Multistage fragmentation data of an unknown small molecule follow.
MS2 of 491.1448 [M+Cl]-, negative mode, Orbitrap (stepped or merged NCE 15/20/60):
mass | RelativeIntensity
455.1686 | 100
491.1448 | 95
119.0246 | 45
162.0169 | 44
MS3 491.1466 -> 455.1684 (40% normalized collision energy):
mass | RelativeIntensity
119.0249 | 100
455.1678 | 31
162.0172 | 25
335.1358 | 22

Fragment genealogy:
C24H23ClF3N4O2- -(ClH)-> C24H22F3N4O2-
formula	C24H23F3N4O2
smiles	O=C(Nc1cccnc1)N1CCC(Cc2cccc(Oc3ccc(C(F)(F)F)cn3)c2)CC1
name	1-Piperidinecarboxamide, N-3-pyridinyl-4-[3-[5-(trifluoromethyl)-2-pyridinyl]oxy]phenyl]methyl]-
